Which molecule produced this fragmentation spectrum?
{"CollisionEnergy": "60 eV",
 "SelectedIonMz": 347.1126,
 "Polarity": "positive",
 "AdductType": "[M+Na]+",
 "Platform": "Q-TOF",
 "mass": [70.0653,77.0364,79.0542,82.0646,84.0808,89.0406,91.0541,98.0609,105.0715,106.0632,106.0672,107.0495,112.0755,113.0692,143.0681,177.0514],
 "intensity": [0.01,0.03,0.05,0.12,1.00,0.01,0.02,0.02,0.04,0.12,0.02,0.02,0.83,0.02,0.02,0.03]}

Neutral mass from [M+Na]+: 347.1126 - 22.9892 = 324.1234 Da.
Taking C16H21ClN2O3 from the 47 candidates at 10 ppm (-2.1 ppm error, RDBE 7).
Here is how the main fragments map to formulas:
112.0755 C6H10NO+, loss of C10H11ClNNaO2
106.0632 C5H9NNa+, loss of C11H12ClNO3
105.0715 C8H9+, loss of C8H12ClN2NaO3
84.0808 C5H10N+, loss of C11H11ClNNaO3; tetrahydropyridinium (piperidine type)
82.0646 C5H8N+, loss of C11H13ClNNaO3
Observed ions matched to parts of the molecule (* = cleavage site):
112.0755 *C1CCCC(=O)N1C
Confirmed: CC(C)Oc1ccc(NC(=O)C2CCCC(=O)N2C)c(Cl)c1 (C16H21ClN2O3).
